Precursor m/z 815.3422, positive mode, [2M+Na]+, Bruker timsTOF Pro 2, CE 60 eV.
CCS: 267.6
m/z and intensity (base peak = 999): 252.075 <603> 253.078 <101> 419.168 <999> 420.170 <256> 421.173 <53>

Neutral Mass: 396.1773
Formula: C19H23F3N4O2
